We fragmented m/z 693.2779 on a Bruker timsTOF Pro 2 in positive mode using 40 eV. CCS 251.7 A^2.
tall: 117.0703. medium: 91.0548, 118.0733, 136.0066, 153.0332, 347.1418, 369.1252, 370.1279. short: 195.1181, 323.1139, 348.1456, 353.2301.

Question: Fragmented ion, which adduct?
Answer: [2M+H]+
Question: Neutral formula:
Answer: C18H22N2O3S
Question: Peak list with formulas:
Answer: 136.0066 C3H6NO3S+; 117.0703 C9H9+; 91.0548 C7H7+
Question: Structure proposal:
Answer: CC(C(=O)NC(CCc1ccccc1)c1ccccc1)S(N)(=O)=O
